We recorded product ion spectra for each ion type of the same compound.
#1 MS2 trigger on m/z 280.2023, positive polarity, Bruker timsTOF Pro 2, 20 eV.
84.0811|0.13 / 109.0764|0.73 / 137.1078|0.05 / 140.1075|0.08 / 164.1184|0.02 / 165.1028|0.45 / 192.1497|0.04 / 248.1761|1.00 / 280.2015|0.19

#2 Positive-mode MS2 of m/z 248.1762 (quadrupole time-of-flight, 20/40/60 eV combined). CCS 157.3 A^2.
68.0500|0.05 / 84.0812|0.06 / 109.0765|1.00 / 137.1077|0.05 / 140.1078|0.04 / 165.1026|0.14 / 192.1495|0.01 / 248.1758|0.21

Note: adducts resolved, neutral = 279.1950 from 280.2023 as [M+H]+; 279.1951 from 248.1762 as [M+H-CH3OH]+.
{"formula": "C15H25N3O2", "fragments": "from the [M+H-CH3OH]+ precursor, 165.1026 C9H13N2O+, 137.1077 C8H13N2+, 109.0765 C6H9N2+, 84.0812 C5H10N+, 68.0500 C4H6N+", "name": "3-(3,5-dimethyl-1H-pyrazol-4-yl)-N-[(1-methoxycyclobutyl)methyl]-2-methylpropanamide", "smiles": "COC1(CNC(=O)C(C)Cc2c(C)n[nH]c2C)CCC1"}
